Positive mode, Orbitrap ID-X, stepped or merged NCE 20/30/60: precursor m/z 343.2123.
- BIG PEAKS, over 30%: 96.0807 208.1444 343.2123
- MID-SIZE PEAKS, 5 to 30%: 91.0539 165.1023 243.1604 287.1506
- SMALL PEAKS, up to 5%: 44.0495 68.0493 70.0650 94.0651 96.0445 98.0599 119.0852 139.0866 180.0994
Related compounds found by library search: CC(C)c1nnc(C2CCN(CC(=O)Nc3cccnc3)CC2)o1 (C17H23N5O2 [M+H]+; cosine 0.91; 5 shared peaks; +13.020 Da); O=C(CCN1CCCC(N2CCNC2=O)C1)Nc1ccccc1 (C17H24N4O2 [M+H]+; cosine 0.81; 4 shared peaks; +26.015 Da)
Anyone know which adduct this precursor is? [M+H]+
Neutral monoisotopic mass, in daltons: 342.2056
What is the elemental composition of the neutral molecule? C19H26N4O2
Functional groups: amide, tertiary amine, benzene ring, piperidine
Proposed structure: CC(C)c1nnc(C2CCN(CC(=O)NCc3ccccc3)CC2)o1
